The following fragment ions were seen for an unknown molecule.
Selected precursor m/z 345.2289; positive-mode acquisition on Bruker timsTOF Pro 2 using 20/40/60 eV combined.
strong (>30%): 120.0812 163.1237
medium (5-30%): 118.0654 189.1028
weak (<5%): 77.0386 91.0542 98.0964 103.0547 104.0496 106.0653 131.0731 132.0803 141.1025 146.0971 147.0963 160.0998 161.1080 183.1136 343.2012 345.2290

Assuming [M+H]+, subtracting the adduct gives 345.2289 - 1.0073 = 344.2216 Da for the neutral.
Of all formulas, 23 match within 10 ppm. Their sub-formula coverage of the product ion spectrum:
C12H28N10S -0.8 ppm, 92%
C19H28N4O2 +1.2 ppm, 97%
C12H25FN10O +5.6 ppm, 93%
C15H24N10 +9.0 ppm, 91%
Top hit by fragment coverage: C19H28N4O2 [+1.2 ppm, RDBE 8]
Proposed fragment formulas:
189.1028 C11H13N2O+, loss of C8H16N2O
163.1237 C10H15N2+, loss of C9H14N2O2
146.0971 C10H12N+, loss of C9H17N3O2
141.1025 C7H13N2O+, loss of C12H16N2O
120.0812 C8H10N+, loss of C11H19N3O2
118.0654 C8H8N+, loss of C11H21N3O2
Product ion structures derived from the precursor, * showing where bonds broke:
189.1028 *C(=O)N1CCN(c2ccccc2)CC1
163.1237 *N1CCN(c2ccccc2)CC1
146.0971 *CCN(CC*)c1ccccc1
The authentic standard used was N-[(1-acetylpiperidin-4-yl)methyl]-4-phenylpiperazine-1-carboxamide, C19H28N4O2, SMILES CC(=O)N1CCC(CNC(=O)N2CCN(c3ccccc3)CC2)CC1.
